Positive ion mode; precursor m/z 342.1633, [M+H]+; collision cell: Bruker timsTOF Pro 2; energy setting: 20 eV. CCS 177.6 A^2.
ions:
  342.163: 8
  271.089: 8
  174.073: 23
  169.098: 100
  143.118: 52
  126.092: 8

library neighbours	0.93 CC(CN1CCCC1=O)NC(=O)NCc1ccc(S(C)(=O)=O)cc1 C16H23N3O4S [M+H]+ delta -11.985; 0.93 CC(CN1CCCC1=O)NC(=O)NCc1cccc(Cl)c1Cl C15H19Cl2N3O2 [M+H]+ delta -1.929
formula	C16H21F2N3O3
fragments	271.089 C12H13F2N2O3+; 174.073 C8H10F2NO+; 143.118 C7H15N2O+; 126.092 C7H12NO+
smiles	O=C(NCCOc1ccc(F)cc1F)NCCC(=O)N1CCCC1
